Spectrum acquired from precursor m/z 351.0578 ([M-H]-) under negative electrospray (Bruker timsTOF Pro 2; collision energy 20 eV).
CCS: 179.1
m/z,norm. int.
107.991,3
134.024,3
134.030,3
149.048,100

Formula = C16H17ClN2O3S
Fragments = 107.991 C5H2NS-
Groups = amide, benzene ring, thiophene, aryl chloride
Smiles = CC(=O)Nc1ccc(OCC(=O)N(C)Cc2ccc(Cl)s2)cc1
